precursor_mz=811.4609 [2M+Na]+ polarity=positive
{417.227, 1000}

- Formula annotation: C23H30N4O2
- Formula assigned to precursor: C46H60N8NaO4+
- Formula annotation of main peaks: 417.227 C23H30N4NaO2+
- Instrument: Bruker timsTOF Pro 2
- Energy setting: 60 eV
- CCS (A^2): 284.1
